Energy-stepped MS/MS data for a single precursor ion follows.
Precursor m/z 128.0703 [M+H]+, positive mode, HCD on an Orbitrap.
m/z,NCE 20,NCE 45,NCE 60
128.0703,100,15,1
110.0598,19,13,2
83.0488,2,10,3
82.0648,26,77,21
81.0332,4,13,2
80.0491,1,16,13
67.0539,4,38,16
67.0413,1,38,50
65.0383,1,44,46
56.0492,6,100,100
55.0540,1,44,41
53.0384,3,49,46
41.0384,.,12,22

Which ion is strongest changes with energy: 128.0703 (C6H10NO2+) at the low end, 56.0492 (C3H6N+) at the high end.
Elemental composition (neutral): C6H9NO2. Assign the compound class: Organic acids and derivatives / Carboxylic acids and derivatives. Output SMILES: O=C(O)C12CC(CN1)C2.
